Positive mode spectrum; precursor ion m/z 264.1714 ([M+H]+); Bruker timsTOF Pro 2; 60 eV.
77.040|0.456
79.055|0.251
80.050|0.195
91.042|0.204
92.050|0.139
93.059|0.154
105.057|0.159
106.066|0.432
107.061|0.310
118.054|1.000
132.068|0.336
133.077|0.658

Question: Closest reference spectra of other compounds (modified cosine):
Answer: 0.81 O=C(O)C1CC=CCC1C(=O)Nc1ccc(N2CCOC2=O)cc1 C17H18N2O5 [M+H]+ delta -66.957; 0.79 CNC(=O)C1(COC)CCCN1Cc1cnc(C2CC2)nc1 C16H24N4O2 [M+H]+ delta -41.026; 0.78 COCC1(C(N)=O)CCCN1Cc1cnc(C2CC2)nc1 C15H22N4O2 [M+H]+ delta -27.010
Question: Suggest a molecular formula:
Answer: C14H21N3O2
Question: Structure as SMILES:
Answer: O=C(NC)c1cc(N(C)C2CC(OCC)C2)ccn1
Question: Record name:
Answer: 4-[(3-ethoxycyclobutyl)(methyl)amino]-N-methylpyridine-2-carboxamide
